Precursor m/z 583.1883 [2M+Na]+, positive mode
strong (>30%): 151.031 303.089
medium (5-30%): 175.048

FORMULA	C12H16N4O2S
SMILES	C(=O)(Nc1cc(C(C)C)on1)N(C)Cc1nccs1
INSTRUMENT	Bruker timsTOF Pro 2
COLLISION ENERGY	40 eV
CCS	248.9
